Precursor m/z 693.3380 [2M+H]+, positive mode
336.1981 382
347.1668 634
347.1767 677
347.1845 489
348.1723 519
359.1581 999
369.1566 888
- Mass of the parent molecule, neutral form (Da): 346.1641
- Give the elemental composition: C17H22N4O4
- Instrument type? Bruker timsTOF Pro 2
- Collision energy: 20 eV
- Collision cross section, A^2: 256.5
